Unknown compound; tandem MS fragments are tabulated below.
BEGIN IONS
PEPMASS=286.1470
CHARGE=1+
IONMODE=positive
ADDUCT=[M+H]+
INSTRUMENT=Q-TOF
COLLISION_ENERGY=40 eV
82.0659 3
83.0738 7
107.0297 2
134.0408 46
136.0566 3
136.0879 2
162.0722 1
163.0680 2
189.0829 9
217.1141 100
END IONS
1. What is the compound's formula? C15H16FN5
2. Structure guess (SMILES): N#Cc1ccc(F)cc1CN1CCCCC1c1nc[nH]n1
